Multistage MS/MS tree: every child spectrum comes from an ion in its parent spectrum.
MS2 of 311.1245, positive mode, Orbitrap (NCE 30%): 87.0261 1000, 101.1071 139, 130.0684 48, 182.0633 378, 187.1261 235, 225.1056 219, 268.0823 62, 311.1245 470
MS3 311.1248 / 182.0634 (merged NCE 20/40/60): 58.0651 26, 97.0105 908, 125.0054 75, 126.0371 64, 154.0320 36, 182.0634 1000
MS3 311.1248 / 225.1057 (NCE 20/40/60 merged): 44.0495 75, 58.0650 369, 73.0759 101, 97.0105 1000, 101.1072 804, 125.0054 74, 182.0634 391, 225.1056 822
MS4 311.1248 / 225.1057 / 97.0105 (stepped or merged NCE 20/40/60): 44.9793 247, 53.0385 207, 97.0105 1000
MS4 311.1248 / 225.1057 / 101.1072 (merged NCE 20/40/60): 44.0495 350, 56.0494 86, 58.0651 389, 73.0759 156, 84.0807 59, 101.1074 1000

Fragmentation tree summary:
C15H23N2OS2+, minus C6H11NS gives C9H12NOS+
C15H23N2OS2+, minus C4H6S gives C11H17N2OS+, minus C6H12N2O gives C5H5S+
C15H23N2OS2+, minus C4H6S gives C11H17N2OS+, minus C6H4OS gives C5H13N2+
{"adduct": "[M+H]+", "formula": "C15H22N2OS2", "smiles": "O=C(Cc1ccsc1)N1CCCN(C2CCSC2)CC1"}
